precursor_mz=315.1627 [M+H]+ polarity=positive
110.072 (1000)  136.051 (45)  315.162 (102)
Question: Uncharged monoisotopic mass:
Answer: 314.1543
Question: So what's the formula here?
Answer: C17H19FN4O
Question: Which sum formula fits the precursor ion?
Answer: C17H20FN4O+
Question: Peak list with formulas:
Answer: 136.051 C6H6N3O+
Question: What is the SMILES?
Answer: Cc1nnccc1NC(=O)NCC1(c2cccc(F)c2)CCC1
Question: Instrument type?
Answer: Bruker timsTOF Pro 2
Question: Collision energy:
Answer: 20/40/60 eV combined
Question: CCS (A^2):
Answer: 174.5
